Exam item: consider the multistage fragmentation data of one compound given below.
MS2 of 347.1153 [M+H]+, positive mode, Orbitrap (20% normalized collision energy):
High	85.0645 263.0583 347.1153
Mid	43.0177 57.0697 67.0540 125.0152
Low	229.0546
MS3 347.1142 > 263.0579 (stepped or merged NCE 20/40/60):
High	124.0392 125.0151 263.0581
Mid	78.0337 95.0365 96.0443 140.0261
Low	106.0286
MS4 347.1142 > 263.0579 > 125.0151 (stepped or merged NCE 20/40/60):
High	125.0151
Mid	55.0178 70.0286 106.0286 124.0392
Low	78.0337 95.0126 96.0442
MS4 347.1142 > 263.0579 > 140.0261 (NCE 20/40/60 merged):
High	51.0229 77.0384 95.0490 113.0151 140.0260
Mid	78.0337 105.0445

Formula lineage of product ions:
C18H20ClN2O3+ -(C5H8O)-> C13H12ClN2O2+ -(C6H6N2O2)-> C7H6Cl+
C18H20ClN2O3+ -(C5H8O)-> C13H12ClN2O2+ -(C6H5NO2)-> C7H7ClN+
formula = C18H19ClN2O3
smiles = c1(Cl)ccc(CNC(=O)c2ccc(OCC3CCCO3)nc2)cc1
